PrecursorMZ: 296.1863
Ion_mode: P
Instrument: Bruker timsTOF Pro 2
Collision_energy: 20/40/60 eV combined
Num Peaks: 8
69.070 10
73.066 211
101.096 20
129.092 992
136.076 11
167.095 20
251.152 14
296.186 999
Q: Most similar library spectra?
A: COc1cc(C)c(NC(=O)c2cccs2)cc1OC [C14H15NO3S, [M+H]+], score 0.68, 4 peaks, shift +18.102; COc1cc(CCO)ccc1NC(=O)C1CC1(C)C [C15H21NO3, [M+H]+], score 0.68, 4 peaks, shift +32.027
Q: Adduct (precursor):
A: [M+H]+
Q: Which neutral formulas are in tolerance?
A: C16H25NO4 (+2.3 ppm), C17H26FNS (+6.9 ppm), C16H26ClN3 (-8.5 ppm); 13 CHNOPSFCl formulas within 10 ppm
Q: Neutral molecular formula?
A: C16H25NO4
Q: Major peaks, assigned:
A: 129.092 C7H13O2+, 73.066 C4H9O+
Q: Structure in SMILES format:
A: COC(=O)C(C)(C)CCN1CCOC(c2ccc(C)o2)C1
